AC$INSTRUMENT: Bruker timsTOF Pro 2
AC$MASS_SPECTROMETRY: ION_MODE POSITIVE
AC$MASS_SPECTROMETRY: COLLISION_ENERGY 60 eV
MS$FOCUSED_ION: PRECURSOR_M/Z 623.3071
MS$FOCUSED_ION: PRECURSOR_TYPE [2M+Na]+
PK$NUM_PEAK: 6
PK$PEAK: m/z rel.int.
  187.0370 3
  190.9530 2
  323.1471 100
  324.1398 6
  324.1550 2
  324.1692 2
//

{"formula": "C16H20N4O2"}
